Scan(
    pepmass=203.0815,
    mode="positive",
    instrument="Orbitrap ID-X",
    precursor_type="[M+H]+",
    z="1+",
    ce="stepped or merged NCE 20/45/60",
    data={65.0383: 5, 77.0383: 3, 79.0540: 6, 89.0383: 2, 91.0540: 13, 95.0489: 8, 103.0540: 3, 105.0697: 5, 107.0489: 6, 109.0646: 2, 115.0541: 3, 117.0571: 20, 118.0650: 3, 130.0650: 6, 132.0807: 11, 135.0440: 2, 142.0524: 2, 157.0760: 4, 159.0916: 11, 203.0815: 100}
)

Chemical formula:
C11H10N2O2
Candidate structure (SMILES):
Cc1cc(C(=O)O)ccc1-n1cccn1
Name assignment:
3-methyl-4-(1H-pyrazol-1-yl)benzoic acid
